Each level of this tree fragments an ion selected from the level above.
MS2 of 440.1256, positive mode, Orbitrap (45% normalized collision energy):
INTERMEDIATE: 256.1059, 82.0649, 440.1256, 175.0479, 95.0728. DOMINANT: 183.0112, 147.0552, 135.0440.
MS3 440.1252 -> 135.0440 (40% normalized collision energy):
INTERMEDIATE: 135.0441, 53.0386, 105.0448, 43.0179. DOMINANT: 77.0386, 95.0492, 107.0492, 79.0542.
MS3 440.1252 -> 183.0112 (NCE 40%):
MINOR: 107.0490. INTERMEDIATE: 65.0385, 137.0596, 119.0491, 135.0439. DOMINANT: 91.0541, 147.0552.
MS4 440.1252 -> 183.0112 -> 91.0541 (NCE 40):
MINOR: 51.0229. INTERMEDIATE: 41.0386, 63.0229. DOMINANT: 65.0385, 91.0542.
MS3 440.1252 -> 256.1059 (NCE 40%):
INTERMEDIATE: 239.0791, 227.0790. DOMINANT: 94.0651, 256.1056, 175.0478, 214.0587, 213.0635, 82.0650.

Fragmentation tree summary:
C20H21F3N3O3S+ -(C12H14F3N3)-> C8H7O3S+ -(CO3S)-> C7H7+
C20H21F3N3O3S+ -(C8H8O3S)-> C12H13F3N3+
Q: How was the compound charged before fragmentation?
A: [M+H]+
Q: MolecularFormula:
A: C20H20F3N3O3S
Q: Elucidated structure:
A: O=S(=O)(c1ccc2c(c1)CCO2)N1CCC2CN(c3ccc(C(F)(F)F)cn3)CC21
Q: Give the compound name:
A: 2-[1-(2,3-dihydro-1-benzofuran-5-sulfonyl)-octahydropyrrolo[2,3-c]pyrrol-5-yl]-5-(trifluoromethyl)pyridine
